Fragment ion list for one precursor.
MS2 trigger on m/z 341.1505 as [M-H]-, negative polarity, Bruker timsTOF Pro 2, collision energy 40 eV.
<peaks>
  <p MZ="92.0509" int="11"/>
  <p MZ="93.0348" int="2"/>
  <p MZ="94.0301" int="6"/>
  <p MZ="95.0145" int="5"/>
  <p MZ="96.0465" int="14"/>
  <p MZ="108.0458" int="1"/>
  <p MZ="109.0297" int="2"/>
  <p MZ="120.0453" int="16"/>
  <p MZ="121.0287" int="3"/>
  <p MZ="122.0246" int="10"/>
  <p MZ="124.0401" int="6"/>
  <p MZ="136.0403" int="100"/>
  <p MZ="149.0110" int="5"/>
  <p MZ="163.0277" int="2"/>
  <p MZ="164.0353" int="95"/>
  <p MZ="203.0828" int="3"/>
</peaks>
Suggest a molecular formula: C19H22N2O4
Write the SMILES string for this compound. COc1ccccc1CN(C(=O)Cn1c(C)cc(O)cc1=O)C1CC1
